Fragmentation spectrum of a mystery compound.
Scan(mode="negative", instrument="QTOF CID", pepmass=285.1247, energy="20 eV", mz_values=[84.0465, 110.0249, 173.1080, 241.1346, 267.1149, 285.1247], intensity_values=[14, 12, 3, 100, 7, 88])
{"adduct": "[M-H]-", "formula": "C16H18N2O3", "smiles": "OC(=O)C1CC1C(=O)NCCc1c[nH]c2cc(C)ccc12", "name": "2-{[2-(6-methyl-1H-indol-3-yl)ethyl]carbamoyl}cyclopropane-1-carboxylic acid"}
